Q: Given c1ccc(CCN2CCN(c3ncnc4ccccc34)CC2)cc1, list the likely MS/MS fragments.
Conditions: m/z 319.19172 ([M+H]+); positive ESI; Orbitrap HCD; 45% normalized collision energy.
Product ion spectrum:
intense (above 30% of base peak): 172.08676 [C10H10N3+]
moderate (5-30%): 105.06969 [C8H9+] / 131.06022 [C8H7N2+] / 189.13852 [C12H17N2+] / 198.10241 [C12H12N3+] / 319.19156 [C20H23N4+]
faint (below 5%): 44.04944 [C2H6N+] / 84.06803 [C4H8N2+] / 134.09629 [C9H12N+] / 145.07585 / 160.11196 [C11H14N+]
